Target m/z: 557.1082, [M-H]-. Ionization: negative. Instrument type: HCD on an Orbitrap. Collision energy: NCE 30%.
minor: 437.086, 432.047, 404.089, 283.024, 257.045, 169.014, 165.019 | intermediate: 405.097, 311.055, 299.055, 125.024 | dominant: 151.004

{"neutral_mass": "558.1162", "precursor_ion": "C30H21O11-", "fragments": "405.097 C23H17O7-, 404.089 C23H16O7-, 311.055 C17H11O6-, 299.055 C16H11O6-, 283.024 C15H7O6-, 165.019 C8H5O4-, 151.004 C7H3O4-, 125.024 C6H5O3-", "formula": "C30H22O11", "rdbe": "20", "class": "2-arylbenzofuran flavonoids", "groups": "ketone, phenol, alcohol, benzene ring", "smiles": "O=C1c2c(O)cc(O)cc2OC12c1c(cc(O)c3c1OC(c1ccc(O)cc1)C(O)C3)OC2(O)c1ccc(O)cc1"}
